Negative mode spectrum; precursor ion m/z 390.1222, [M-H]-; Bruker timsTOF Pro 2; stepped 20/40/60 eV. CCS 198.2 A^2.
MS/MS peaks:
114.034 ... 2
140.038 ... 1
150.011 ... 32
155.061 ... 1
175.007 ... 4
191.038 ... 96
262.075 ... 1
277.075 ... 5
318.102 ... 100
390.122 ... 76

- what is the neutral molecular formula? C19H22ClN3O4
- Main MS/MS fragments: 318.102 C16H17ClN3O2-, 191.038 C10H8ClN2-, 175.007 C9H4ClN2-
- Functional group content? carboxylic acid; amide; benzene ring; pyrazole; aryl chloride
- Molecular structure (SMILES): Cc1nn(-c2ccc(Cl)cc2)cc1C(=O)N(CCC(=O)O)CC1CCCO1
